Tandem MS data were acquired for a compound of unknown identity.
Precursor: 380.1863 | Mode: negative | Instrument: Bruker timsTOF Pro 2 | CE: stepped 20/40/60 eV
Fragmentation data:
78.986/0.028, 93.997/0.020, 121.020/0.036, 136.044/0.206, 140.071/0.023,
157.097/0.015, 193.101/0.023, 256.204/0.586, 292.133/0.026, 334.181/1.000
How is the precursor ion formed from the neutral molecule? [M+HCOO]-. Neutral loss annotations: CH2O2 (formic acid from the adduct) to 334.181. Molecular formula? C14H29N3O4S. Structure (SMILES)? CC(C)N(CCCNC(=O)CNC(=O)C(C)(C)C)S(C)(=O)=O.
